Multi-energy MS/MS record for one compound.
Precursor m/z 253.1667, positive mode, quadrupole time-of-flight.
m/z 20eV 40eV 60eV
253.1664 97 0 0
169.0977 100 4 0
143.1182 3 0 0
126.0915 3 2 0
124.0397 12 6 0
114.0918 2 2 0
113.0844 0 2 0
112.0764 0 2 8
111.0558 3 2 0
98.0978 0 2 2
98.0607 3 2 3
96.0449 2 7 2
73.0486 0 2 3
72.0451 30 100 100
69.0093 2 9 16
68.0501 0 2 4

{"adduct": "[M+H]+", "fragments": "72.0451 C3H6NO+, 69.0093 C2HN2O+", "formula": "C12H20N4O2", "smiles": "CC(C)c1noc(N2CCC(C(=O)N(C)C)C2)n1"}
